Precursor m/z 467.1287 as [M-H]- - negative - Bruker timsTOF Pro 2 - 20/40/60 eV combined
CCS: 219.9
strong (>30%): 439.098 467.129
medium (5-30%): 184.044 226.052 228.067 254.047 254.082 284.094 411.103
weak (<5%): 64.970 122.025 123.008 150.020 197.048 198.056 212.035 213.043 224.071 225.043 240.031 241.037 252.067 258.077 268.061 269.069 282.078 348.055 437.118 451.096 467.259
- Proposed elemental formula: C24H24N2O6S
- Annotation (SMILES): COc1ccc(C(=O)Nc2ccc3c(c2)OCCO3)cc1S(=O)(=O)N(C)Cc1ccccc1
